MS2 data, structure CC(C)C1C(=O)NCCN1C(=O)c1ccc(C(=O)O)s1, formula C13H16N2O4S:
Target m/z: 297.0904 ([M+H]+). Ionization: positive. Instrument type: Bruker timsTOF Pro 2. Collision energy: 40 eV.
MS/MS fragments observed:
{"mass_to_charge": [154.9805, 198.0225, 110.9910],
 "relInt": [100, 41, 8]}
